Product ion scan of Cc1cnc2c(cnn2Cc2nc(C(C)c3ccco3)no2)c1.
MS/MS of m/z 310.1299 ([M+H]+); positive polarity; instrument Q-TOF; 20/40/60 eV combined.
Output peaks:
65.039/0.027 (C5H5+)
67.055/0.043 (C5H7+)
90.035/0.021
91.055/0.022
92.050/0.095
95.050/0.906 (C6H7O+)
117.052/0.050
118.062/0.034
119.061/0.098 (C7H7N2+)
134.072/0.057 (C7H8N3+)
146.072/1.000 (C8H8N3+)
310.131/0.080 (C16H16N5O2+)
